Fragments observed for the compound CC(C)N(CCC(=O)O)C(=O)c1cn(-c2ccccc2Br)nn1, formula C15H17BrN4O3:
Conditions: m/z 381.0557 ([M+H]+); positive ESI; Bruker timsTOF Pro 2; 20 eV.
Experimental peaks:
m/z (Th) = 172.0977, 221.9557, 223.9711, 238.0236, 239.9661, 293.0290, 311.0031, 353.0497
Rel. Int. = 40, 66, 19, 41, 56, 100, 38, 45
Ion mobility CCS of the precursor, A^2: 178.8
